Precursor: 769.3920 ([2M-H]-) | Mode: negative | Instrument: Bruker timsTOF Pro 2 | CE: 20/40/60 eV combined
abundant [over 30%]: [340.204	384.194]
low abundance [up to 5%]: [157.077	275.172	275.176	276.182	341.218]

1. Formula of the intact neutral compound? C21H27N3O4
2. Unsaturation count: 10
3. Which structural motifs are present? carboxylic acid; amide; methoxy; benzene ring; pyrazole
4. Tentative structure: COCCC1(CNC(=O)c2ccc(-n3ncc(C(=O)O)c3C)cc2)CCCC1
